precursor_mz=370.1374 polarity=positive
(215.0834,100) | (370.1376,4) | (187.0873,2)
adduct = [M+H]+
neutral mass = 369.1289
formula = C20H17F2N3O2
fragments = 215.0834 C12H11N2O2+
smiles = c1ccc(-c2nnc(CCCC(=O)N3CCc4c(F)cc(F)cc43)o2)cc1
instrument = Bruker timsTOF Pro 2
collision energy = 20 eV
ccs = 190.2
